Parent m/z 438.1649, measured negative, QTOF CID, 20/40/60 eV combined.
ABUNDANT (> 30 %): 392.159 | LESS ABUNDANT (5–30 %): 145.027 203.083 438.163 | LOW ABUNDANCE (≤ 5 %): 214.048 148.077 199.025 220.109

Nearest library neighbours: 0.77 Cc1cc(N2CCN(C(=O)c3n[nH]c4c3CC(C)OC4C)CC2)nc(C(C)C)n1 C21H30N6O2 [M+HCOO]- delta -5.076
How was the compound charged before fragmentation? [M+HCOO]-
Proposed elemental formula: C20H22F3N3O2
Neutral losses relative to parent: CH2O2 (formic acid from the adduct) to 392.159
Unsaturation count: 10
Translate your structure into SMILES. FC(F)(F)c1ccc(C(C)NC(=O)NCc2ccc(C(=O)N(C)C)cc2)cc1
Assigned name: N,N-dimethyl-4-[({[(1R)-1-[4-(trifluoromethyl)phenyl]ethyl]carbamoyl}amino)methyl]benzamide
